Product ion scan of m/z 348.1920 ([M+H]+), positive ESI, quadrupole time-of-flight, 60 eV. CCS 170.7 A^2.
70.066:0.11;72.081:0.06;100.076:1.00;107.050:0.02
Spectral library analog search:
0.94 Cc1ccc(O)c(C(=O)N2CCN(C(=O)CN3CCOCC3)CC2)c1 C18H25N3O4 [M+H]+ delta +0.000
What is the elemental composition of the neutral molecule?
C18H25N3O4
What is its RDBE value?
8
Candidate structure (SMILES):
O=C(Cc1ccccc1O)N1CCN(C(=O)CN2CCOCC2)CC1
Library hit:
2-(2-hydroxyphenyl)-1-{4-[2-(morpholin-4-yl)acetyl]piperazin-1-yl}ethan-1-one
